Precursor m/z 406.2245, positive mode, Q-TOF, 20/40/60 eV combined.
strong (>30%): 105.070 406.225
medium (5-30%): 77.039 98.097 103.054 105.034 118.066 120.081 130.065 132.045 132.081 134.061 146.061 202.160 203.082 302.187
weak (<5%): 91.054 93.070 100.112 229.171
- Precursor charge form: [M+H]+
- what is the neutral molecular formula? C23H27N5O2
- Structure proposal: c1(CN2CCCC(C)C2)ccccc1CNC(=O)Cn1nnc2ccccc2c1=O
